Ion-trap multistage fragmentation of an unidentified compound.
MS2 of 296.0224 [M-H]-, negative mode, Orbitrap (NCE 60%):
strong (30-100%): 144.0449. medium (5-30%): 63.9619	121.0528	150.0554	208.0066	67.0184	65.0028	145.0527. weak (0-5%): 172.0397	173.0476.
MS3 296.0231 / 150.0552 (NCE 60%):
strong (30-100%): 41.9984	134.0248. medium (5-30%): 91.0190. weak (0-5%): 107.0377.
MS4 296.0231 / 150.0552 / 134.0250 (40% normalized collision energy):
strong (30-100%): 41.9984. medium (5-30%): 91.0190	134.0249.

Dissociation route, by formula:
C12H10NO6S-, minus C4H2O4S gives C8H8NO2-, minus CH4 gives C7H4NO2-
1. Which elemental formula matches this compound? C12H11NO6S
2. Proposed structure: c1c(OC)ccc(C(=O)O)c1NS(=O)(=O)c1ccoc1
3. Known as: 2-(furan-3-sulfonamido)-4-methoxybenzoic acid
